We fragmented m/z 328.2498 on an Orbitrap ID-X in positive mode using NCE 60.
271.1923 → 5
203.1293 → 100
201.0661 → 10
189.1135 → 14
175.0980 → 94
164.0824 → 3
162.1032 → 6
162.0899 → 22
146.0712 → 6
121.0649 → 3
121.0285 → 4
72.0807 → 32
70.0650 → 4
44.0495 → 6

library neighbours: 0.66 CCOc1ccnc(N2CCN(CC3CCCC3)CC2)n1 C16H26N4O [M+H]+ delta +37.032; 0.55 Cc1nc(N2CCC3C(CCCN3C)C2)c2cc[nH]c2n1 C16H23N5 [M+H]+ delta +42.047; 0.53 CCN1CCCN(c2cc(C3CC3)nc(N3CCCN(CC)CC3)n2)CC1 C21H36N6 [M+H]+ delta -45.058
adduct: [M+H]+
neutral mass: 327.2423
formula: C19H29N5
fragments: 203.1293 C11H15N4+; 175.0980 C9H11N4+; 72.0807 C4H10N+
rdbe: 8
name: 1-{7-cyclopentyl-5,6-dimethyl-7H-pyrrolo[2,3-d]pyrimidin-4-yl}-4-methyl-1,4-diazepane
smiles: Cc1c(C)n(C2CCCC2)c2ncnc(N3CCCN(C)CC3)c12
